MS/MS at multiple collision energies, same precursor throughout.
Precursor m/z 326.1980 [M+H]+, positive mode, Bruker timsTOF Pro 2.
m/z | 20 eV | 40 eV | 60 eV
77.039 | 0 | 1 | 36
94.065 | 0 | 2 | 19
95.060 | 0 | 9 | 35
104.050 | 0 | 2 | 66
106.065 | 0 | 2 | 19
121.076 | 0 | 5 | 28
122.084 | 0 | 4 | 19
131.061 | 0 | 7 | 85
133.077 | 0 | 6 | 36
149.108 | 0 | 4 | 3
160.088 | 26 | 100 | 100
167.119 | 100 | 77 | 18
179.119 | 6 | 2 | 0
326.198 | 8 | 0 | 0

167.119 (C9H15N2O+) dominates at low energy and 160.088 (C9H10N3+) at high energy.
Top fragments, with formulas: 167.119 C9H15N2O+, 160.088 C9H10N3+, 133.077 C8H9N2+, 131.061 C8H7N2+, 122.084 C7H10N2+, 121.076 C7H9N2+, 106.065 C7H8N+, 104.050 C7H6N+. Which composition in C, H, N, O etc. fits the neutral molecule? C18H23N5O. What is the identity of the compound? 4,6-dimethyl-2-({[(2R,3S)-2-(1-methyl-1H-pyrazol-5-yl)oxan-3-yl]methyl}amino)pyridine-3-carbonitrile. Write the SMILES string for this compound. Cc1cc(C)c(C#N)c(NCC2CCCOC2c2ccnn2C)n1.
